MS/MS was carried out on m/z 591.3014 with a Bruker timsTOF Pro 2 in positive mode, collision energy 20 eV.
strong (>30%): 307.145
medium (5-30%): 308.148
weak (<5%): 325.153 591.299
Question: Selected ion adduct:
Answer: [2M+Na]+
Question: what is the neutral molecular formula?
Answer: C14H24N2O2S
Question: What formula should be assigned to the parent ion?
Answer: C28H48N4NaO4S2+
Question: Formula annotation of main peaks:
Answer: 307.145 C14H24N2NaO2S+
